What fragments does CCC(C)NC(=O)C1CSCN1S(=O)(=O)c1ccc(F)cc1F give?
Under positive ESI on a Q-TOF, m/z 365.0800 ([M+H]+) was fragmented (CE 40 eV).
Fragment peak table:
86.006 315 C3H4NS+
86.097 47 C5H12N+
86.990 32 C3H3OS+
87.014 109 C3H5NS+
88.022 111 C3H6NS+
104.017 43 C3H6NOS+
113.021 73
129.016 191
141.027 33
160.988 30 C6H3F2OS+
176.983 999
178.978 52
178.998 48
263.996 120 C9H8F2NO2S2+
Collision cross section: 174.7
